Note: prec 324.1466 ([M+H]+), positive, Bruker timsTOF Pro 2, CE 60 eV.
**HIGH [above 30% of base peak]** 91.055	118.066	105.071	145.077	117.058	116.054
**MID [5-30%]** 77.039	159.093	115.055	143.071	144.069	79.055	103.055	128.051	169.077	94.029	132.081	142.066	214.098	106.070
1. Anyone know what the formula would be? C17H17N5O2
2. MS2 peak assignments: 214.098 C12H12N3O+, 169.077 C11H9N2+, 105.071 C8H9+, 103.055 C8H7+, 94.029 C5H4NO+, 91.055 C7H7+, 77.039 C6H5+
3. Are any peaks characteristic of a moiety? 77.039 = phenyl
4. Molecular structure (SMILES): Cc1ccc(-n2nc(C)c(C(=O)Nc3ncccc3O)n2)c(C)c1
